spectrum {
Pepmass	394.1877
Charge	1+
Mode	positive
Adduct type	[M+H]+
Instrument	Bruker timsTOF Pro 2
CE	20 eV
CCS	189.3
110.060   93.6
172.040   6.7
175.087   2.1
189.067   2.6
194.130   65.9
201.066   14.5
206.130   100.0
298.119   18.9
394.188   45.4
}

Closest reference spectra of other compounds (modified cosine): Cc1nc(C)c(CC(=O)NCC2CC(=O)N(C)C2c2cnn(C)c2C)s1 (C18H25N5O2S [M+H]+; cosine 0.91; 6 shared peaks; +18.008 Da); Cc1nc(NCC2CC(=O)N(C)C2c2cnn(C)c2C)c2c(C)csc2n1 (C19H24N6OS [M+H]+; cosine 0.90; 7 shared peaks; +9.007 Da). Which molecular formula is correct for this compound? C21H23N5O3. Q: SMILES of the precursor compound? Cc1c(C2C(CNC(=O)c3cccc4ccc(O)nc34)CC(=O)N2C)cnn1C.
